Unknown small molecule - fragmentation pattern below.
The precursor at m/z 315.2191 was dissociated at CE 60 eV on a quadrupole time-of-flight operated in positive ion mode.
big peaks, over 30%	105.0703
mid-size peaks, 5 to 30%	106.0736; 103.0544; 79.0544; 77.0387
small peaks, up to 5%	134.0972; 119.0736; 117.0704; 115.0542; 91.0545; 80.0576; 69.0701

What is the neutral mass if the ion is [M+H]+? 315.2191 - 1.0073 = 314.2118 Da.
formula_candidates=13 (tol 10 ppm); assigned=C18H26N4O; error=+3.7 ppm; rdbe=8
Breaking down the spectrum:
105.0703 C8H9+, loss of C10H18N4O
103.0544 C8H7+, loss of C10H20N4O
79.0544 C6H7+, loss of C12H20N4O
77.0387 C6H5+, loss of C12H22N4O; phenyl
The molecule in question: 5-{[cyclopentyl(2-phenylethyl)amino]methyl}-N,N-dimethyl-1,2,4-oxadiazol-3-amine (C18H26N4O), SMILES CN(C)c1noc(CN(CCc2ccccc2)C2CCCC2)n1.
